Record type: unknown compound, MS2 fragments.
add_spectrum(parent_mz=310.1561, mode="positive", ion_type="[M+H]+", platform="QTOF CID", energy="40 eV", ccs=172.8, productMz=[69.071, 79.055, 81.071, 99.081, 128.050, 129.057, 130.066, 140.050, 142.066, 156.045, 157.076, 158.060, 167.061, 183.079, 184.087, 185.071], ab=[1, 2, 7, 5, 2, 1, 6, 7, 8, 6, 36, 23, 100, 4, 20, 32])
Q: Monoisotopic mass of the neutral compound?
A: 309.1477
Q: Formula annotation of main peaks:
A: 184.087 C11H10N3+, 142.066 C10H8N+, 140.050 C10H6N+, 130.066 C9H8N+, 81.071 C6H9+
Q: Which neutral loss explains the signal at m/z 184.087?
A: C7H10O2
Q: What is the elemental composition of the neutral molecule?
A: C18H19N3O2
Q: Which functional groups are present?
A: benzene ring, pyridine
Q: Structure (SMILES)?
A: CC1(c2nc(Cc3cccc4cccnc34)no2)CCOCC1
